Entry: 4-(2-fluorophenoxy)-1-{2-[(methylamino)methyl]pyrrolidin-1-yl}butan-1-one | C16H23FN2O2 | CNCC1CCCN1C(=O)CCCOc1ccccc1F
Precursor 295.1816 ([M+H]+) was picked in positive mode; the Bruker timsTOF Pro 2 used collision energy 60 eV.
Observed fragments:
# m/z (Th),Height
82.066,1.00
84.081,0.96
125.085,0.94
83.073,0.62
97.089,0.51
96.081,0.30
68.050,0.26
97.047,0.23
125.040,0.19
124.077,0.17
95.030,0.16
77.039,0.09
75.024,0.05
83.030,0.05
80.050,0.04
109.046,0.04
139.056,0.04
111.024,0.03
115.055,0.03
Collision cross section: 162.9
